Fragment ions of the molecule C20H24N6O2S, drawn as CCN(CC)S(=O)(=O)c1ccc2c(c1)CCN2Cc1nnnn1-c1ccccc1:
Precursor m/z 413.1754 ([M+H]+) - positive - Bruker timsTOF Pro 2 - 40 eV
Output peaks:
(117.0578 29) "C8H7N+";(130.0657 17) "C9H8N+";(131.0611 100);(131.0736 40) "C9H9N+";(134.0609 4);(147.0683 7);(156.0687 11);(160.0750 25);(247.1099 4);(248.1187 50);(276.1248 8) "C16H14N5+";(292.1201 4)
